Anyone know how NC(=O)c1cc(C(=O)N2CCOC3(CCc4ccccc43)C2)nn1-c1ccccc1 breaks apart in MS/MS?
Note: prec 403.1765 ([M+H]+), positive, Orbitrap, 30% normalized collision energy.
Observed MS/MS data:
129.070   100
232.072   86
275.114   64
257.103   38
44.049   36
172.111   12
